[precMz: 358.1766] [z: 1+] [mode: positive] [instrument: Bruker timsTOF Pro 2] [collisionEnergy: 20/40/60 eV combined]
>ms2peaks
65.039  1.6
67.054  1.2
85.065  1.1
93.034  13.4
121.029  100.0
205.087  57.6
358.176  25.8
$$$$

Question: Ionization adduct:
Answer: [M+H]+
Question: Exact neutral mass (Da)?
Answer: 357.1689
Question: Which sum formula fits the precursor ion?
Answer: C19H24N3O4+
Question: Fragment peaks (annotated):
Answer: 205.087 C12H13O3+, 121.029 C7H5O2+, 93.034 C6H5O+
Question: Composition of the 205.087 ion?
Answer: C12H13O3+
Question: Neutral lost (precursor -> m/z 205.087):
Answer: C7H11N3O
Question: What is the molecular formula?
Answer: C19H23N3O4
Question: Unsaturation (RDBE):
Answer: 10
Question: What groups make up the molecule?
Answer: amide, alcohol, benzene ring, pyrazole
Question: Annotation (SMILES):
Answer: c1cc(OC2CCOCC2)ccc1C(=O)NC1CC(O)C1n1cccn1
